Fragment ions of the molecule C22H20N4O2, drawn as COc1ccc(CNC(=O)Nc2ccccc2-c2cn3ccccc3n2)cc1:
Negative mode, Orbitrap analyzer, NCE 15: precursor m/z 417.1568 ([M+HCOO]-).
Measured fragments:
strong (>30%): 44.9976 208.0870 [C13H10N3-]
medium (5-30%): 371.1501 [C22H19N4O2-]
